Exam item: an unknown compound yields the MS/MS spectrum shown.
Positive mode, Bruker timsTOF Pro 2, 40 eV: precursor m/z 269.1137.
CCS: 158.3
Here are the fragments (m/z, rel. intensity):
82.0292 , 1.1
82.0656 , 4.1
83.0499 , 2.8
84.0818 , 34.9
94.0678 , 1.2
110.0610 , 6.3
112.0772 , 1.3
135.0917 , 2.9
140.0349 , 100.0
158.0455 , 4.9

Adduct [M+H]+ -> M = 269.1137 - 1.0073 = 268.1064 Da
Got 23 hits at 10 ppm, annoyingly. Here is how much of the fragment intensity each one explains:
C12H16N2O5 +1.9 ppm, 99%
C9H17FN2O6 -2.4 ppm, 97%
C10H18F2N2O2S +2.7 ppm, 98%
C10H13FN6O2 -7.4 ppm, 97%
C11H17N4O2P -9.3 ppm, 99%
Equal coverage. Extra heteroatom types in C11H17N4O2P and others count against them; C12H16N2O5 stands (+1.9 ppm, RDBE 6).
Fragment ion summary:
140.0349 C6H6NO3+, loss of C6H11NO2
110.0610 C6H8NO+, loss of C6H9NO4
84.0818 C5H10N+, loss of C7H7NO5
82.0656 C5H8N+, loss of C7H9NO5
Suggested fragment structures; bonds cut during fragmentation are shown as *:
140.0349 *C(=O)c1cc(COC)on1
84.0818 *C(C)N(*)C1CC1
82.0656 *C(C)N(*)C1CC1
Note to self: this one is COCc1cc(C(=O)N(C2CC2)C(C)C(=O)O)no1, C12H16N2O5.
